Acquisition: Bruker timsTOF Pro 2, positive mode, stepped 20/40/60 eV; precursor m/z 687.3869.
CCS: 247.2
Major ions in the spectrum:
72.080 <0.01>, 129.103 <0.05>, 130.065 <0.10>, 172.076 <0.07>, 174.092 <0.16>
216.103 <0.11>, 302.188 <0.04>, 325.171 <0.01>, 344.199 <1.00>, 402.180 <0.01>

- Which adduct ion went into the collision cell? [2M+H]+
- Calculate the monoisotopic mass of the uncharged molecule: 343.1896
- Which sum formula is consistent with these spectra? C19H25N3O3
- Molecular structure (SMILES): CC(=O)N1CC(CCC(=O)N2CC(=O)NCC2(C)C)c2ccccc21
